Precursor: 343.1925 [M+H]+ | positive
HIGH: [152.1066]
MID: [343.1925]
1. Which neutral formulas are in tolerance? C15H28F2O6 (-0.5 ppm), C19H23FN4O (-1.1 ppm), C21H27ClN2 (-3.1 ppm); 21 CHNOPSFCl formulas within 5 ppm
2. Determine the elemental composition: C19H23FN4O
3. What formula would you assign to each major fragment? 152.1066 C9H14NO+
4. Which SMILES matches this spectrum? C1CC(C(=O)Nc2cc(C)nn2-c2ccccc2F)CCN1C1CC1
5. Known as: 1-cyclopropyl-N-[1-(2-fluorophenyl)-3-methyl-1H-pyrazol-5-yl]piperidine-4-carboxamide
6. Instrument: Orbitrap ID-X
7. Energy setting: NCE 30%
